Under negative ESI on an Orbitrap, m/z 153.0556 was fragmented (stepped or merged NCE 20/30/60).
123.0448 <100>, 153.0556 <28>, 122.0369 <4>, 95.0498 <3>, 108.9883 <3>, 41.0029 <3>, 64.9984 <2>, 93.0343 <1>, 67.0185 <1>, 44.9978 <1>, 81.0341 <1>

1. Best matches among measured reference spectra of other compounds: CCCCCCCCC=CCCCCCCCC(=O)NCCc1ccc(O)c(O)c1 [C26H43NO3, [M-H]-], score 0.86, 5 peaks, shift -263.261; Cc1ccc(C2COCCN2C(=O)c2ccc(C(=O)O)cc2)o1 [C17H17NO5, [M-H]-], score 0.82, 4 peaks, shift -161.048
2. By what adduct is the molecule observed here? [M-H]-
3. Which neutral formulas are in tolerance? C6H12F2S (+0.6 ppm), C8H10O3 (-0.8 ppm), C3H11ClN4O (+4.8 ppm)
4. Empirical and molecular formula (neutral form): C8H10O3
5. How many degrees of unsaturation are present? 4
6. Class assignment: Phenols / Tyrosols and derivatives
7. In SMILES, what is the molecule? OCCc1ccc(O)c(O)c1
8. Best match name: Hydroxytyrosol
9. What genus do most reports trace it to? Olea
